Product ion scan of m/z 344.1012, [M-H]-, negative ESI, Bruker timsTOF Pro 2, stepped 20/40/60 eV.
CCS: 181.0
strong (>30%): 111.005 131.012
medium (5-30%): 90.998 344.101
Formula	C18H14F3N3O
Fragments	131.012 C6H2F3-, 111.005 C6HF2-, 90.998 C6F-
Groups	amide, benzene ring, pyrazole, aryl fluoride
Smiles	c1(C)ccc(-n2nc(C)cc2NC(=O)c2c(F)cc(F)cc2F)cc1
